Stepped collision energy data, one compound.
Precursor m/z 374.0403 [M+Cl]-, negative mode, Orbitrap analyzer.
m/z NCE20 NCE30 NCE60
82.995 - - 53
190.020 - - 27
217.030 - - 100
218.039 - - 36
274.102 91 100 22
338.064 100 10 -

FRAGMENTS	338.064 C14H16N3O3S2-, 274.102 C14H16N3OS-, 218.039 C10H8N3OS-, 82.995 C4H3S-
FORMULA	C14H17N3O3S2
SMILES	CC(C)(C)n1nc2c(c1NC(=O)c1cccs1)CS(=O)(=O)C2
